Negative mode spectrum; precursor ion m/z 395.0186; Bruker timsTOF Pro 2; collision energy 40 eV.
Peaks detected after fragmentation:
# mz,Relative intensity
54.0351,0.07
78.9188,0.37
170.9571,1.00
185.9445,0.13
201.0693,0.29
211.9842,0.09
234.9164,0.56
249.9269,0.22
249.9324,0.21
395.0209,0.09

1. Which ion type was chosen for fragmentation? [M-H]-
2. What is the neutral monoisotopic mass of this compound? 396.0256
3. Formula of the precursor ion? C15H16BrN4O2S-
4. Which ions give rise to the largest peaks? 234.9164 C5H4BrN2O2S-, 170.9571 C5H4BrN2-, 78.9188 Br-
5. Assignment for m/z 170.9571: C5H4BrN2-
6. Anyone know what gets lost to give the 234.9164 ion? C10H12N2
7. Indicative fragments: 78.9188 = bromide
8. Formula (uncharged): C15H17BrN4O2S
9. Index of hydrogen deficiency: 9
10. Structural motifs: sulfonamide; pyridine; pyrrolidine; aryl bromide
11. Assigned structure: Nc1ncc(Br)cc1S(=O)(=O)N1CCC(Cc2ccncc2)C1
12. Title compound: 5-bromo-3-({3-[(pyridin-4-yl)methyl]pyrrolidin-1-yl}sulfonyl)pyridin-2-amine
